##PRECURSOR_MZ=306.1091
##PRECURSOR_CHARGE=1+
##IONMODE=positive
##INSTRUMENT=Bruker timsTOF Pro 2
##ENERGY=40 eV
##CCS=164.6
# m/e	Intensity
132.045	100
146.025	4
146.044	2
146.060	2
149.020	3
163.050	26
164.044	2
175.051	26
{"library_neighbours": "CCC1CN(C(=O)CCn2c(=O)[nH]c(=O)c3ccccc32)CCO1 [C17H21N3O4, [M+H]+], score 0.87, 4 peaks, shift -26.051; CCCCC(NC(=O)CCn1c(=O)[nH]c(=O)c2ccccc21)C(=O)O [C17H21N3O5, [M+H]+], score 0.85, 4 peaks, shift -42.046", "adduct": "[M+H]+", "formula": "C14H15N3O5", "fragments": "175.051 C9H7N2O2+; 163.050 C8H7N2O2+; 146.025 C8H4NO2+", "smiles": "CC(OC(=O)CCn1c(=O)[nH]c(=O)c2ccccc21)C(N)=O", "name": "1-carbamoylethyl 3-(2,4-dioxo-1,2,3,4-tetrahydroquinazolin-1-yl)propanoate"}
